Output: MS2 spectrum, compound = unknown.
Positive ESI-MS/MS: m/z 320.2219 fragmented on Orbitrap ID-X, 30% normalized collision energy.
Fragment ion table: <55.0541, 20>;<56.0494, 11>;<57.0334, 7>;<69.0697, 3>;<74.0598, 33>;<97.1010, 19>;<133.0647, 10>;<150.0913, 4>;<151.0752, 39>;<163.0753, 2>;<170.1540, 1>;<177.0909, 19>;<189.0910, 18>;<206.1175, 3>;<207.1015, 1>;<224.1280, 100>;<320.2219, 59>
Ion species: [M+H]+
Which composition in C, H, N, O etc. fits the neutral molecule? C19H29NO3
Detected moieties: ketone; alcohol; secondary amine; benzene ring
Identify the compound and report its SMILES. CCC(=O)c1ccc(OCC(O)CNC2CCCCCC2)cc1
